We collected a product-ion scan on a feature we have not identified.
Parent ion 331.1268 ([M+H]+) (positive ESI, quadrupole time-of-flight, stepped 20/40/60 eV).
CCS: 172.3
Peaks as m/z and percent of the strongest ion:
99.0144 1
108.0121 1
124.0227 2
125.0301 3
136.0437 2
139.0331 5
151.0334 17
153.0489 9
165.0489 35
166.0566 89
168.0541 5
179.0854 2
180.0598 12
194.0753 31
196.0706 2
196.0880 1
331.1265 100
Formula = C13H22N4O2S2
Smiles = CCN(CC)S(=O)(=O)N(C)Cc1c(C)nc2sc(C)cn12
